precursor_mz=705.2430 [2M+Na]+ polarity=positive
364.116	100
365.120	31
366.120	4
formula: C19H19NO5
fragments: 364.116 C19H19NNaO5+
instrument: Bruker timsTOF Pro 2
collision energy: stepped 20/40/60 eV
ccs: 261.5
